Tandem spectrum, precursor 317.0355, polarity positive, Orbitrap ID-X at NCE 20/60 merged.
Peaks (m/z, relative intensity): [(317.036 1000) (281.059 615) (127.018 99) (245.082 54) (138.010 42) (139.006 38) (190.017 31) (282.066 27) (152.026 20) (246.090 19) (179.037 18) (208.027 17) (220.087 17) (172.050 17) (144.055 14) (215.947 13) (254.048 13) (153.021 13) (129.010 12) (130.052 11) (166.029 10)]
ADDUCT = [M+H]+
FORMULA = C15H10Cl2N4
SMILES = Clc1cccc(Nc2nccc(-c3ccnc(Cl)c3)n2)c1
NAME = N-(3-chlorophenyl)-4-(2-chloropyridin-4-yl)pyrimidin-2-amine
